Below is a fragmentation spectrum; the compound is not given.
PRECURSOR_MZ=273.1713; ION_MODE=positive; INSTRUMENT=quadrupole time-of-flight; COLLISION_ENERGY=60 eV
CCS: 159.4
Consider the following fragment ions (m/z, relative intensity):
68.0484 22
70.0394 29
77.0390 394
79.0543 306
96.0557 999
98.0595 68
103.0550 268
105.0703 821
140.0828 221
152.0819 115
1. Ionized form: [M+H]+
2. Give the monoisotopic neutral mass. 272.1637
3. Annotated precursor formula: C15H21N4O+
4. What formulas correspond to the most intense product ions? 105.0703 C8H9+, 103.0550 C8H7+, 96.0557 C4H6N3+, 79.0543 C6H7+, 77.0390 C6H5+
5. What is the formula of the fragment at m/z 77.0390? C6H5+
6. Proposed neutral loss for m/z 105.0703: C7H12N4O
7. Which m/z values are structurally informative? 77.0390 = phenyl
8. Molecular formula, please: C15H20N4O
9. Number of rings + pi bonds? 8
10. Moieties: secondary amine; benzene ring
11. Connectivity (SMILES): CC(NCc1nnc2n1CCOCC2)c1ccccc1
